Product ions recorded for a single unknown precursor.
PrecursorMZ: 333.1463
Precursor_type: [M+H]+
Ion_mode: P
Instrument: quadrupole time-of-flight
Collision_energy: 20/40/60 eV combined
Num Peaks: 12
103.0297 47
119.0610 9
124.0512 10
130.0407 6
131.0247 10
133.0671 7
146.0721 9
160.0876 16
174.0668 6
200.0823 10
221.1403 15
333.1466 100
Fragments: 160.0876 C9H10N3+; 131.0247 C7H3N2O+; 103.0297 C6H3N2+
Formula: C18H16N6O
Groups: amide; nitrile; benzene ring; pyridine; piperazine; imidazole
Smiles: N#Cc1ccc(C(=O)N2CCN(c3nc4ccccc4[nH]3)CC2)nc1
Name: 6-[4-(1H-1,3-benzodiazol-2-yl)piperazine-1-carbonyl]pyridine-3-carbonitrile
